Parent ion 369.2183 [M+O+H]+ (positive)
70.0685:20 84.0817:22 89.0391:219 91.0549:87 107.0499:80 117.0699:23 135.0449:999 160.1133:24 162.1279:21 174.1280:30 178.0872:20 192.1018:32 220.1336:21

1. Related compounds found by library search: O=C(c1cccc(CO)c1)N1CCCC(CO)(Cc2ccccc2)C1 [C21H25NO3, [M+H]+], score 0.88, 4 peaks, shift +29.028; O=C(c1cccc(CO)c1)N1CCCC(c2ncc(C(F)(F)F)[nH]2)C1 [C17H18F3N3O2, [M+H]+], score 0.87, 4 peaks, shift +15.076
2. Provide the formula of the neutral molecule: C22H28N2O2
3. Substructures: amide, alcohol, tertiary amine, benzene ring
4. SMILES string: O=C(c1cccc(CO)c1)N1CCCN(CCCc2ccccc2)CC1
5. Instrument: Bruker timsTOF Pro 2
6. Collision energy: 40 eV
7. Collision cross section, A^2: 195.7
